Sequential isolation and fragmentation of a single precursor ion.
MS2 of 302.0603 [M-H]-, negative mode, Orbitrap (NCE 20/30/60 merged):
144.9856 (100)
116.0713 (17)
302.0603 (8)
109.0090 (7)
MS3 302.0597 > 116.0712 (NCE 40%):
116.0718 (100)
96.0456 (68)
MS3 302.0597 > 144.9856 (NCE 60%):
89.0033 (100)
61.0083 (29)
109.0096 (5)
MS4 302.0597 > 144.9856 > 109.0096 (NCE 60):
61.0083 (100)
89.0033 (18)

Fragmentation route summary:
C13H14ClFNO4- -(C8H4ClFO2)-> C5H10NO2-
Q: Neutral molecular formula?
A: C13H15ClFNO4
Q: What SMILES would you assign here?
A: CN(CCCC(=O)O)C(=O)COc1ccc(F)cc1Cl
